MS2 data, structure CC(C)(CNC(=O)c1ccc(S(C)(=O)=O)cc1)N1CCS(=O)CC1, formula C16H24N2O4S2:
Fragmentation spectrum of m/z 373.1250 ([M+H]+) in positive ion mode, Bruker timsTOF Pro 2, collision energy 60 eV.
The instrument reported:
STRONG (>30%):
183.0118 [C8H7O3S+], 121.0291
MEDIUM (5-30%):
120.0218, 93.0342, 92.0260
WEAK (<5%):
185.0092, 155.0176 [C7H7O2S+], 120.0491 [C4H10NOS+], 104.0264 [C7H4O+], 65.0390 [C5H5+]
Collision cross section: 194.9
